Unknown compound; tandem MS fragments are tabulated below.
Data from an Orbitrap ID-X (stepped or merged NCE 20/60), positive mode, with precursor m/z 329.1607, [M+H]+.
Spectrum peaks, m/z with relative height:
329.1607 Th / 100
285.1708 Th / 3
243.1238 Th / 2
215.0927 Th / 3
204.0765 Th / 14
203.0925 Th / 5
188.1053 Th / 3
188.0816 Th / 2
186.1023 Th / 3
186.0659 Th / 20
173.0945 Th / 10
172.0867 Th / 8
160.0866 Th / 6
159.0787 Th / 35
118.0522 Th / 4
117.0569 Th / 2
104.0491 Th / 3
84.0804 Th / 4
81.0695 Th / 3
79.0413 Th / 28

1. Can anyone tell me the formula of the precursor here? C17H21N4O3+
2. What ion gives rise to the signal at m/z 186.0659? C10H8N3O+
3. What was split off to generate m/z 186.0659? C7H13NO2
4. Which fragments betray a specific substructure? 84.0804 = tetrahydropyridinium (piperidine type)
5. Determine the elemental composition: C17H20N4O3
6. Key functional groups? carboxylic acid; amide; pyridine; piperidine; pyrazole
7. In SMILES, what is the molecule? c1cnccc1-c1cc(C(=O)N2CCCCC2CC(=O)O)n(C)n1
